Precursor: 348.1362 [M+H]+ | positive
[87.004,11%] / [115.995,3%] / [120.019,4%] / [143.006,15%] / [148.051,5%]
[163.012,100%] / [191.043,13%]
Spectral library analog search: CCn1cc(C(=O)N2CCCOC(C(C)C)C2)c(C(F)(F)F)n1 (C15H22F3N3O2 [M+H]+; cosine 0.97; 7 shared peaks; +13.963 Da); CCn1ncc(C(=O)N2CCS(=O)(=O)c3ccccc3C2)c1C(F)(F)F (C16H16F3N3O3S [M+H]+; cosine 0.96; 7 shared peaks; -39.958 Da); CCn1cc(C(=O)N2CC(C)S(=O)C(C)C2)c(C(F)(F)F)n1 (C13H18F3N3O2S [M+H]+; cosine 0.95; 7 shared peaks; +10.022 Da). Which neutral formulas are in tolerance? C11H24Cl2FN5O2 (-0.5 ppm), C12H28Cl2N3O2P (-2.0 ppm), C15H20F3N3OS (+2.9 ppm), C12H16F3N7O2 (-8.2 ppm); 73 CHNOPSFCl formulas within 10 ppm. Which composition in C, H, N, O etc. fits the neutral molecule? C15H20F3N3OS. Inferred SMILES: CCn1cc(C(=O)N2CCSC3CCCCC32)c(C(F)(F)F)n1. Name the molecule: 4-[1-ethyl-3-(trifluoromethyl)-1H-pyrazole-4-carbonyl]-octahydro-2H-1,4-benzothiazine. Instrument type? Bruker timsTOF Pro 2. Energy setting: 60 eV. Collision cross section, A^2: 174.5.
